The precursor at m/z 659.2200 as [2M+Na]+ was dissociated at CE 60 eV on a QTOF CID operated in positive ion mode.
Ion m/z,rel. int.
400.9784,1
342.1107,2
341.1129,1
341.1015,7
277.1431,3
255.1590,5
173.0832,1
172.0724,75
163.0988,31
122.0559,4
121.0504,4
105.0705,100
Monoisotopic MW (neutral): 318.1150
Which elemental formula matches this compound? C15H18N4O2S
Label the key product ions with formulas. 105.0705 C8H9+
Sum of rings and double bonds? 9
Identify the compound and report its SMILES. c1(C#N)cn(C(C)C)nc1NS(=O)(=O)Cc1ccccc1C
